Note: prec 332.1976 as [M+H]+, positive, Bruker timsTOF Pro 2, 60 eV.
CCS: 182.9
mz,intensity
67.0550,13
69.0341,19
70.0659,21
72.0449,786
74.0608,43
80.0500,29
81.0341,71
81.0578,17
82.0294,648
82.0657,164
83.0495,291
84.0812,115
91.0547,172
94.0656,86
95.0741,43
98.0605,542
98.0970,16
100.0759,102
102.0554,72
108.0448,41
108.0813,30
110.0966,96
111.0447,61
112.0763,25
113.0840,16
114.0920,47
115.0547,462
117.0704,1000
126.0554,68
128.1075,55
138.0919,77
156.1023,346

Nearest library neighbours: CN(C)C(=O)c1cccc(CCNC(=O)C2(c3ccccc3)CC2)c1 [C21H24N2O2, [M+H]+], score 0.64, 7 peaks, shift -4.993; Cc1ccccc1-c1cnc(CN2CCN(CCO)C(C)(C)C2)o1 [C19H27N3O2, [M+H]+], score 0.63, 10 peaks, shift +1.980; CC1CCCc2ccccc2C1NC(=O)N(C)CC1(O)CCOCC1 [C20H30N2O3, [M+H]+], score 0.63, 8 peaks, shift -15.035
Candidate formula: C18H25N3O3
Formula, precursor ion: C18H26N3O3+
Key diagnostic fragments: 91.0547 = benzyl/tropylium
Any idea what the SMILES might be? CN(C)C(=O)C1CCC(CNC(=O)NC2Cc3ccccc3C2)O1
